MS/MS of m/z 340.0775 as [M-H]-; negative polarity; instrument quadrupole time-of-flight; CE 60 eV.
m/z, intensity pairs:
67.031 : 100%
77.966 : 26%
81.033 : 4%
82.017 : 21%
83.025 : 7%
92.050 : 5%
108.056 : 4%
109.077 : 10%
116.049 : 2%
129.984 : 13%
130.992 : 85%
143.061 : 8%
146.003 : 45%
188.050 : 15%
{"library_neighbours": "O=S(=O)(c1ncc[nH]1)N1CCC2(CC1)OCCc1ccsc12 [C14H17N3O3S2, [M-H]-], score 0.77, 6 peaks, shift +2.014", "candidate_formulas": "C14H16FN3O4S (+0.6 ppm), C8H18F3N3O6S (-6.1 ppm), C14H17ClFN5S (-8.6 ppm), C18H16NO4P (+9.0 ppm); 83 CHNOPSFCl formulas within 10 ppm", "formula": "C14H16FN3O4S", "fragments": "146.003 C3H4N3O2S-; 130.992 C3H3N2O2S-; 129.984 C3H2N2O2S-; 109.077 C6H9N2-; 77.966 NO2S-", "smiles": "CC(C)n1cnc(S(=O)(=O)NCc2cc(C(=O)O)ccc2F)c1"}
